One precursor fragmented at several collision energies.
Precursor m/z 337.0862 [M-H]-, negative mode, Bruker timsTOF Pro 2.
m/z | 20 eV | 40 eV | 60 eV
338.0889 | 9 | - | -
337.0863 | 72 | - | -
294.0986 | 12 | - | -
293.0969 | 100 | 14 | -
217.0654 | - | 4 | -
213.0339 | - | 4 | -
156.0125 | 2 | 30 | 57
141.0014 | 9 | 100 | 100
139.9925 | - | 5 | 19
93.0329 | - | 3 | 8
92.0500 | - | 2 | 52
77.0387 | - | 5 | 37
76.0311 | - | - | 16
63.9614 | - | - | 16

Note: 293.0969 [C14H17N2O3S-] is the top peak at low CE, replaced by 141.0014 [C6H5O2S-] once the energy is high.
Question: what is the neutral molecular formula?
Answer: C15H18N2O5S
Question: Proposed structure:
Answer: O=C(O)c1ccc(S(=O)(=O)NCC(=O)N2CCC3CC3C2)cc1
